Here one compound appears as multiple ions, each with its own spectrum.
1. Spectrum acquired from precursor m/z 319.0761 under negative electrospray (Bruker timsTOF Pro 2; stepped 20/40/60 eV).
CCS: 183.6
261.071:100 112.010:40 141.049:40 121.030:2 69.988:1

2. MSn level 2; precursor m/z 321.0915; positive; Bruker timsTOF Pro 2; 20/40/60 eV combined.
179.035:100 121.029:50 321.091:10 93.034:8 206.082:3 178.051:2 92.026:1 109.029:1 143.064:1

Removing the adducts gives 320.0834 from 319.0761 as [M-H]-, 320.0842 from 321.0915 as [M+H]+.
{"formula": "C15H16N2O4S", "fragments": "from the [M+H]+ precursor, 179.035 C9H7O4+, 121.029 C7H5O2+, 93.034 C6H5O+", "smiles": "CCN(C(=O)c1ccc(OCC(=O)O)cc1)c1nc(C)cs1"}
